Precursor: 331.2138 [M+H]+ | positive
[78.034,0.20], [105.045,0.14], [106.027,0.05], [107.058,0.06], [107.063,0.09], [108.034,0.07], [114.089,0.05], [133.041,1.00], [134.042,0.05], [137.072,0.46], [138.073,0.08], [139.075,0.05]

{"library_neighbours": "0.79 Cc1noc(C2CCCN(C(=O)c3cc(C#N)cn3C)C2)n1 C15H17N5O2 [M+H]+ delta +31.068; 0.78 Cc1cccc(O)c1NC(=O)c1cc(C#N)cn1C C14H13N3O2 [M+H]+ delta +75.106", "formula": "C18H26N4O2", "fragments": "137.072 C7H9N2O+, 133.041 C7H5N2O+, 107.063 C6H7N2+, 105.045 C6H5N2+, 78.034 C5H4N+", "smiles": "COC1CCN(C2CCCC2N(C)C(=O)c2ccc(C#N)n2C)C1", "instrument": "Bruker timsTOF Pro 2", "collision_energy": "60 eV", "ccs": "182.2"}
